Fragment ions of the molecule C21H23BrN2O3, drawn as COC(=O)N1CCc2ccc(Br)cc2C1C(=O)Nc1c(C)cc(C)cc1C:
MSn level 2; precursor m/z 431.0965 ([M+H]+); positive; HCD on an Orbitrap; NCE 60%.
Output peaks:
42.034 / 13
116.062 / 6
144.081 / 28
145.088 / 30
192.965 / 3
207.976 / 3
208.984 / 7
209.991 / 9
224.007 / 75
267.997 / 100
